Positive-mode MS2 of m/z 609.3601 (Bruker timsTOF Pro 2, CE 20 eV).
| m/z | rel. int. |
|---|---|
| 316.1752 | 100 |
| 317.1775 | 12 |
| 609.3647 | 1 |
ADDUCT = [2M+Na]+
FORMULA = C14H23N5O2
FRAGMENTS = 316.1752 C14H23N5NaO2+
